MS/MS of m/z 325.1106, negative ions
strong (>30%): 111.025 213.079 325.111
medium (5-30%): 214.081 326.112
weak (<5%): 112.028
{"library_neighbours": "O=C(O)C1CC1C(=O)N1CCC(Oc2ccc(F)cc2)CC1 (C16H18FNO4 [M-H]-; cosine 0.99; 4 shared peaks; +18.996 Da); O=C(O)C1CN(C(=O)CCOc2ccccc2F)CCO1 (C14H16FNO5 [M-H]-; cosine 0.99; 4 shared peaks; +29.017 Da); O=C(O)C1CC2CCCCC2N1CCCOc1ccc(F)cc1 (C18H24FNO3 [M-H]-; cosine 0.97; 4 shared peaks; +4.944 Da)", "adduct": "[M-H]-", "neutral_mass": "326.1179", "candidate_formulas": "C17H15FN4O2 (-0.1 ppm), C19H19ClN2O (-2.2 ppm), C16H20ClFN2O2 (-5.7 ppm), C13H23FO6S (-6.3 ppm), C17H20F2O2S (+8.2 ppm); 53 CHNOPSFCl formulas within 10 ppm", "formula": "C17H15FN4O2", "smiles": "c1ccc(F)cc1OC1CCN(C(=O)c2cccc3nn[nH]c23)C1", "instrument": "Bruker timsTOF Pro 2", "collision_energy": "20 eV", "ccs": "186.0"}
